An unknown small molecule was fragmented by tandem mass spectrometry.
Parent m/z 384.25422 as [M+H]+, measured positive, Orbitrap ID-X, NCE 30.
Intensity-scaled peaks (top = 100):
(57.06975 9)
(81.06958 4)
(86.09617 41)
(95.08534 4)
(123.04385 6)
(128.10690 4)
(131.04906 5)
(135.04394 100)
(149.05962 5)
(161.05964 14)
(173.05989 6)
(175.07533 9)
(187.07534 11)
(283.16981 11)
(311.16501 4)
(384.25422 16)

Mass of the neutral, [M+H]+ basis: 384.25422 - 1.0073 = 383.2469 Da
Neutral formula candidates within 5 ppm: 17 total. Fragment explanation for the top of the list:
C21H34FNO4 -0.6 ppm, 81%
C24H33NO3 +2.3 ppm, 100%
C19H34ClN5O +4.6 ppm, 49%
Formula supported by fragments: C24H33NO3, +2.3 ppm, RDBE 9.
Assign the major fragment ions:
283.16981 C19H23O2+, loss of C5H11NO
187.07534 C12H11O2+, loss of C12H23NO
175.07533 C11H11O2+, loss of C13H23NO
161.05964 C10H9O2+, loss of C14H25NO
135.04394 C8H7O2+, loss of C16H27NO
86.09617 C5H12N+, loss of C19H22O3
57.06975 C4H9+, loss of C20H25NO3; butyl cation
Fragment-to-structure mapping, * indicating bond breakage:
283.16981 *C=CC=CCCCCCCC=Cc1ccc2c(c1)OCO2
187.07534 *CCCC=Cc1ccc2c(c1)OCO2
175.07533 *CCC=Cc1ccc2c(c1)OCO2
161.05964 *CC=Cc1ccc2c(c1)OCO2
Likely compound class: Organoheterocyclic compounds / Benzodioxoles
Genus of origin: Piper
The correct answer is guineensine, C24H33NO3, SMILES C(CCC=Cc1ccc2c(c1)OCO2)CCCC=CC=CC(=O)NCC(C)C.
